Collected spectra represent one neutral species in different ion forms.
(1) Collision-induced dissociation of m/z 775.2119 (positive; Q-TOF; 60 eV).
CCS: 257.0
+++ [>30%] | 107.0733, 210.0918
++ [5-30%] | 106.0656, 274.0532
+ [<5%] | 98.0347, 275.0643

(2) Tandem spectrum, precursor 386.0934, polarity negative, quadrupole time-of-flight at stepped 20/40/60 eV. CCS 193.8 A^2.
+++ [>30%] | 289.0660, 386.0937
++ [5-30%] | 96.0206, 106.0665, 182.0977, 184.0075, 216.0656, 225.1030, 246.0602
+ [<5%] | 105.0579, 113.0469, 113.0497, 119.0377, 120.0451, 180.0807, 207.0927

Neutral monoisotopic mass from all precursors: 387.1023 from 775.2119 as [2M+H]+, 387.1007 from 386.0934 as [M-H]-.
Proposed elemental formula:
C17H17N5O4S
What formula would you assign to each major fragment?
from the [2M+H]+ precursor, 274.0532 C14H12NO3S+; 107.0733 C7H9N+; 106.0656 C7H8N+
Assigned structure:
O=C(NCc1n[nH]c(=O)[nH]1)c1ccc(S(=O)(=O)Nc2ccc(C)cc2)cc1
Name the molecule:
4-[(4-methylphenyl)sulfamoyl]-N-[(5-oxo-4,5-dihydro-1H-1,2,4-triazol-3-yl)methyl]benzamide
